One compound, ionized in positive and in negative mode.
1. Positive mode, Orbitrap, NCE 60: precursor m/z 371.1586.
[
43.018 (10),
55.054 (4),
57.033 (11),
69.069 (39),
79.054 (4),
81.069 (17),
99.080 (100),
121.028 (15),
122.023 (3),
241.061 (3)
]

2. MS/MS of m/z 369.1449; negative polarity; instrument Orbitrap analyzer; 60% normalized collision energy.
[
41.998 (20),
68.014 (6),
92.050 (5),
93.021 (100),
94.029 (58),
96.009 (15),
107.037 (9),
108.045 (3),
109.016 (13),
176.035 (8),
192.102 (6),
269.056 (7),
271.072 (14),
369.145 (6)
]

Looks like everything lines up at 370.1513 from 371.1586 as [M+H]+; 370.1522 from 369.1449 as [M-H]- neutral.
Q: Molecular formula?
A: C20H22N2O5
Q: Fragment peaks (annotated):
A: from the [M-H]- precursor, 271.072 C14H11N2O4-, 107.037 C6H5NO-, 94.029 C5H4NO-, 93.021 C5H3NO-, 41.998 CNO-
Q: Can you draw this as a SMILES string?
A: O=C(Nc1ccc(C(=O)OC)cc1)c1ccnc(OCC2CCOCC2)c1
